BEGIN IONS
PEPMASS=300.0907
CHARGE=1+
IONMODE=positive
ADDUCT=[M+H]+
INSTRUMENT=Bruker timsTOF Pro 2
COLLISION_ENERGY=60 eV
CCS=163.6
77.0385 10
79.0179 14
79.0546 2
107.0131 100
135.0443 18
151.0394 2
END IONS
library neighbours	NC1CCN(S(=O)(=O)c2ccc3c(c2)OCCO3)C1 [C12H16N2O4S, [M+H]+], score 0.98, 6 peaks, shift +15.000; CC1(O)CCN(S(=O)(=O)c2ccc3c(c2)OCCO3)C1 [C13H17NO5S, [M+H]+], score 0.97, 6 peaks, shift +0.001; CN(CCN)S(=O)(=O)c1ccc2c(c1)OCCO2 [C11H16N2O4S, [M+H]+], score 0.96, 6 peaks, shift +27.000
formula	C13H17NO5S
diagnostic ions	77.0385 = phenyl
rdbe	6
groups	sulfonamide; benzene ring
smiles	C1(CNS(=O)(=O)c2ccc3c(c2)OCCO3)CCOC1
